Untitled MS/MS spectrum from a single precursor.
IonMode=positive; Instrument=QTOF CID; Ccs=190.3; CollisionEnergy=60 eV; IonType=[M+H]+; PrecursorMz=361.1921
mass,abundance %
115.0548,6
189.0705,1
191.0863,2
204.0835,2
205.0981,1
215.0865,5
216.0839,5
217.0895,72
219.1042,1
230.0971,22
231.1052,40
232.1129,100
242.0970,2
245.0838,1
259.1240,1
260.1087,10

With [M+H]+ as the ion type, we get M = 361.1921 - 1.0073 = 360.1848.
Of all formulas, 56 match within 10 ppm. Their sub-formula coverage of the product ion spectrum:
C23H24N2O2 +2.9 ppm, 97%
C15H25F5N2O2 +3.3 ppm, 89%
C13H22F2N8O2 +4.0 ppm, 58%
C15H28N4O4S +4.7 ppm, 93%
Fragment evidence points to C23H24N2O2; deviation +2.9 ppm, 13 rings plus double bonds.
Main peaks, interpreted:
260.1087 C18H14NO+, loss of C5H11NO
232.1129 C17H14N+, loss of C6H11NO2
231.1052 C17H13N+, loss of C6H12NO2
230.0971 C17H12N+, loss of C6H13NO2
217.0895 C16H11N+, loss of C7H14NO2
Annotated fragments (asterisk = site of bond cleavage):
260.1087 *C(=O)Cc1c(C)nc2ccccc2c1-c1ccccc1
232.1129 *Cc1c(C)nc2ccccc2c1-c1ccccc1
231.1052 *Cc1c(C)nc2ccccc2c1-c1ccccc1
230.0971 *Cc1c(C)nc2ccccc2c1-c1ccccc1
Record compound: 2-(2-methyl-4-phenylquinolin-3-yl)-N-[(oxolan-2-yl)methyl]acetamide [C23H24N2O2] Cc1nc2ccccc2c(-c2ccccc2)c1CC(=O)NCC1CCCO1
No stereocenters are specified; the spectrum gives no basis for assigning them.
